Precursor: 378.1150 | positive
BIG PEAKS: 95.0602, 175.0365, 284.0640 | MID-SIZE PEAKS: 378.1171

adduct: [M]+
candidate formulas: C20H18N4O2S (+1.3 ppm), C15H24ClF4O2P (+4.5 ppm), C14H21Cl2FN6O (+4.6 ppm); 69 CHNOPSFCl formulas within 5 ppm
formula: C20H18N4O2S
fragments: 95.0602 C5H7N2+
instrument: Orbitrap ID-X
collision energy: 30% (normalized)
